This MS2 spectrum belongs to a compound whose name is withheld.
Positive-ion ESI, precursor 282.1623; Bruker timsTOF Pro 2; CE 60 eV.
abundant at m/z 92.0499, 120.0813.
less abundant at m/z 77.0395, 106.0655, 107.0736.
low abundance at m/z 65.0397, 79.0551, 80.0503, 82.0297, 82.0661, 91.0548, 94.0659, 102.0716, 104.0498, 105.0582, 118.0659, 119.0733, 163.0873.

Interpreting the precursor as [M+H]+ gives M = 282.1623 - 1.0073, i.e. 281.1550 Da.
Elemental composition C14H20FN3O2 (+3.8 ppm, RDBE 6), picked from 13 formulas within 10 ppm.
Explained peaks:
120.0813 C8H10N+, loss of C6H11FN2O2
107.0736 C4H10FNO+, loss of C10H11N2O
106.0655 C7H8N+, loss of C7H13FN2O2
92.0499 C6H6N+, loss of C8H15FN2O2
91.0548 C7H7+, loss of C7H14FN3O2
Rough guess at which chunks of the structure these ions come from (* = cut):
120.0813 *CCc1ccc(C)cn1
106.0655 *Cc1ccc(C)cn1
92.0499 *c1ccc(C)cn1
Identified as Cc1ccc(CCNC(=O)N2CC(F)CC2CO)nc1 (molecular formula C14H20FN3O2).
